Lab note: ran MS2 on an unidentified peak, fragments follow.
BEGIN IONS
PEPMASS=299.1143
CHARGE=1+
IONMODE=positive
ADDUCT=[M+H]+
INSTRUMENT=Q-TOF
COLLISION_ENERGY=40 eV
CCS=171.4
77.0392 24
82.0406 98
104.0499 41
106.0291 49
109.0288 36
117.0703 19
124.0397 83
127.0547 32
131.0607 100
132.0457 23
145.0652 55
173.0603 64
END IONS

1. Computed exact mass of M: 298.1066
2. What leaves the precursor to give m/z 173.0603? C4H6N4O
3. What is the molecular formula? C15H14N4O3
4. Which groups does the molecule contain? amide, benzene ring, furan
5. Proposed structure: O=C(NCc1c[nH]nn1)c1occc1COc1ccccc1
